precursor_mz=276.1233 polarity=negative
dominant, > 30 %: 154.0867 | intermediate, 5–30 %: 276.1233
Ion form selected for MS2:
[M-H]-
MolecularFormula:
C15H19NO4
Candidate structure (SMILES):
Cc1ccc(CC(=O)N2CCC3(CC2)CC3C(=O)O)o1
MS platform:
Orbitrap ID-X
Which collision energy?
20% (normalized)
